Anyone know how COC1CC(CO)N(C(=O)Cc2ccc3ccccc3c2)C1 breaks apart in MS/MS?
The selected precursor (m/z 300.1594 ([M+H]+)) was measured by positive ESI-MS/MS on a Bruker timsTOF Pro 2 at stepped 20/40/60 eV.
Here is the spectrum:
strong (>30%): 132.102 141.071 300.160
medium (5-30%): 82.066 100.076 114.092 115.055
weak (<5%): 282.149
